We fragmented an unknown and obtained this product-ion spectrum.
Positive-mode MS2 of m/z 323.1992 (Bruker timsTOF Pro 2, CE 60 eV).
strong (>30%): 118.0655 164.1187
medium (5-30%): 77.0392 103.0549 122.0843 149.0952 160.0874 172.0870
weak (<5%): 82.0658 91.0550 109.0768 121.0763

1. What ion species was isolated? [M+H]+
2. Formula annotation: C18H22N6
3. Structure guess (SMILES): Cn1c(CNc2cc(CC)nc(CC)n2)nnc1-c1ccccc1
